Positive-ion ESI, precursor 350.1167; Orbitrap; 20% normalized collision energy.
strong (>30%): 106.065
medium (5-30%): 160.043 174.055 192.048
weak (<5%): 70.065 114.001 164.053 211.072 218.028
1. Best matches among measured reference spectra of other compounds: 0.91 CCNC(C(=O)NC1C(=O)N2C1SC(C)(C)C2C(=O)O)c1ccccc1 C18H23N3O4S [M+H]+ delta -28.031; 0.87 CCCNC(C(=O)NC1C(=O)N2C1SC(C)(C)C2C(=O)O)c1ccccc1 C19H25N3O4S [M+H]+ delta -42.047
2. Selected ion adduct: [M+H]+
3. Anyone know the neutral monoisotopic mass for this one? 349.1096
4. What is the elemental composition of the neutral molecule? C16H19N3O4S
5. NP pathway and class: Amino acids and Peptides / β-lactams / Penicillins
6. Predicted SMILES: CC1(C)SC2C(NC(=O)C(N)c3ccccc3)C(=O)N2C1C(=O)O
7. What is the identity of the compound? Ampicillin
